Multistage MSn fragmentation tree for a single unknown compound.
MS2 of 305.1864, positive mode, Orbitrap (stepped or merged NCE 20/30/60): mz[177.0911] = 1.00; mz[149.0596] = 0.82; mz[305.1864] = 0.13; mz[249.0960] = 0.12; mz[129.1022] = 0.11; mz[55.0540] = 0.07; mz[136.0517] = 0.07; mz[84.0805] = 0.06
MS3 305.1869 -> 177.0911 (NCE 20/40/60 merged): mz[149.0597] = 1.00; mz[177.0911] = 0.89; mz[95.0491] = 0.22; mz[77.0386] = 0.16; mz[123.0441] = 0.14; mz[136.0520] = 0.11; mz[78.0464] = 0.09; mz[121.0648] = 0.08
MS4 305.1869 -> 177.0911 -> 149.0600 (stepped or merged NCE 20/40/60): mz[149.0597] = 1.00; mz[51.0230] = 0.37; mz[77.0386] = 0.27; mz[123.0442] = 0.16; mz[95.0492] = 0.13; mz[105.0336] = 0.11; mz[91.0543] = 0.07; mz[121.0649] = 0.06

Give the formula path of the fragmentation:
C17H25N2O3+ -(C6H12N2O)-> C11H13O2+ -(C2H4)-> C9H9O2+
Adduct: [M+H]+
Formula: C17H24N2O3
Smiles: CCC(NC(=O)C1CCCNC1)c1ccc2c(c1)OCCO2
